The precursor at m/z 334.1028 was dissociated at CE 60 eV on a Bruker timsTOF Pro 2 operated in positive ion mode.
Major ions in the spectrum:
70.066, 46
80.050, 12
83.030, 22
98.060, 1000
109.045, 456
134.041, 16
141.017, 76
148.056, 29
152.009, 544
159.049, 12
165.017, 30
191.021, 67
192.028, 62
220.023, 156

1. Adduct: [M+H]+
2. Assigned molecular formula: C16H16FN3O2S
3. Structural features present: amide, lactam, benzene ring, thiazole, aryl fluoride
4. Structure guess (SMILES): CN1CC(NC(=O)c2csc(Cc3ccccc3F)n2)CC1=O
